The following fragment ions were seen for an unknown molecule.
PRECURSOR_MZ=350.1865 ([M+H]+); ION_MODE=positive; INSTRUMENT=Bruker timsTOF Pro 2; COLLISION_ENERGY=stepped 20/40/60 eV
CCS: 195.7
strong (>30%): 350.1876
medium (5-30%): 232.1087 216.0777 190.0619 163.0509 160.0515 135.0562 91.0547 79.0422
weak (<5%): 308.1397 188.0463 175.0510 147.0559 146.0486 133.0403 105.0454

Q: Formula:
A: C21H23N3O2
Q: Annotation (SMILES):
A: C(=O)(c1coc(-c2cccnc2)n1)N(C(C)C)C(CC)c1ccccc1
